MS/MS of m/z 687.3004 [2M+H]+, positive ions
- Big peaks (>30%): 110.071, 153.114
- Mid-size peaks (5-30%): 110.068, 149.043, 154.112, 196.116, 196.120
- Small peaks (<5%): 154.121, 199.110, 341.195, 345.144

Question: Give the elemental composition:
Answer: C17H21N5OS
Question: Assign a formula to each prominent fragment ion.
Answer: 196.120 C8H14N5O+; 153.114 C7H13N4+; 149.043 C9H9S+; 110.071 C5H8N3+
Question: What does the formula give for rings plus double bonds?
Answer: 10
Question: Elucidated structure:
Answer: CN(Cc1nnc2n1CCC2)C(=O)NC1CCSc2ccccc21
Question: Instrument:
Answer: Bruker timsTOF Pro 2
Question: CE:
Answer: 60 eV
Question: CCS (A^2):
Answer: 250.3
